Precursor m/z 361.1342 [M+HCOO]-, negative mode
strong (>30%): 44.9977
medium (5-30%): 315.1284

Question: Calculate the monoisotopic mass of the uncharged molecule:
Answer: 316.1358
Question: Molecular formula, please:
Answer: C16H20N4OS
Question: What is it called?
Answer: 6-methyl-N-[1-(4-methylthiophene-2-carbonyl)piperidin-4-yl]pyrimidin-4-amine
Question: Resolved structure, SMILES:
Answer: Cc1csc(C(=O)N2CCC(Nc3cc(C)ncn3)CC2)c1
Question: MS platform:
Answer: Orbitrap ID-X
Question: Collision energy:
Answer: NCE 20
